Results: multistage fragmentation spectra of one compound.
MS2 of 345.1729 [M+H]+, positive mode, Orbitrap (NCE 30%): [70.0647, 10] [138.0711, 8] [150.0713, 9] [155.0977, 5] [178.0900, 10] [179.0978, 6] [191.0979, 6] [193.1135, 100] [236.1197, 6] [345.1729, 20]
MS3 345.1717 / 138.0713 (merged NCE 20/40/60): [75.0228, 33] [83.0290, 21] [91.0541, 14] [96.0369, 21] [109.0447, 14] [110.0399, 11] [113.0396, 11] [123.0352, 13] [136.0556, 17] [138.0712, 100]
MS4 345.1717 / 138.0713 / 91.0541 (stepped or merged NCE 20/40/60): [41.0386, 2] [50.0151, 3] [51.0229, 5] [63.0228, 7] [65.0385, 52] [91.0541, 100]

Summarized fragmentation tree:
C18H22FN4O2+, minus C10H13N3O2 gives C8H9FN+, minus CH2FN gives C7H7+
{"formula": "C18H21FN4O2", "smiles": "CC(=NNC(=O)CN1CCN(c2ccc(F)cc2)CC1)c1ccco1"}
